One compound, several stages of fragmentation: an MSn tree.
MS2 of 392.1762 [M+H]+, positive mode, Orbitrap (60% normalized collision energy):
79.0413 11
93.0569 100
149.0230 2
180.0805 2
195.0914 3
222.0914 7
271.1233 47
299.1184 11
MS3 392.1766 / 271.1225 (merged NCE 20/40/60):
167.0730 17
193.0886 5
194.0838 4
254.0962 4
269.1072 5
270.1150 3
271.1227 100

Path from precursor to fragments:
C26H22N3O+, minus C7H7NO gives C19H15N2+
Which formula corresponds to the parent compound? C26H21N3O
SMILES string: O=C1N(c2ccccc2)c2ccccc2C1(Cc1ccncc1)Cc1ccncc1
Identify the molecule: Linopirdine
